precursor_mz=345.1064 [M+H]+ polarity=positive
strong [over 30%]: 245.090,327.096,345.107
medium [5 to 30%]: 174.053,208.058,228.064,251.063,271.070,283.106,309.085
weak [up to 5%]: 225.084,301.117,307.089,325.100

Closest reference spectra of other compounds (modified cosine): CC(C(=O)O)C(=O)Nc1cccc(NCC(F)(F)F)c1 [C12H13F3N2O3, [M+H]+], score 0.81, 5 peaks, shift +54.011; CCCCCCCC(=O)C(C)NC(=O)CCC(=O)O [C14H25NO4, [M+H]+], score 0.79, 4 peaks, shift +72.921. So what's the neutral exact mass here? 344.0984. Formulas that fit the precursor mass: C9H19F2N6O2PS (-1.3 ppm), C15H15F3N2O4 (+2.1 ppm), C12H23Cl2FN4S (-3.9 ppm), C9H16F3N6O3P (+5.1 ppm), C14H23Cl2FO4 (+9.8 ppm); 95 CHNOPSFCl formulas within 10 ppm. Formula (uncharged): C15H15F3N2O4. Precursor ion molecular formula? C15H16F3N2O4+. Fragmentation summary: 327.096 C15H14F3N2O3+, 271.070 C12H10F3N2O2+, 245.090 C11H12F3N2O+. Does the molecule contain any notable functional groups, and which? carboxylic acid; amide; lactam; benzene ring; trifluoromethyl. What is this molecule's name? 2-methyl-2-({2-oxo-1-[2-(trifluoromethyl)phenyl]pyrrolidin-3-yl}carbamoyl)acetic acid. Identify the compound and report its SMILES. CC(C(=O)O)C(=O)NC1CCN(c2ccccc2C(F)(F)F)C1=O. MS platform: Bruker timsTOF Pro 2. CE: 20 eV. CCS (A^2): 170.4.
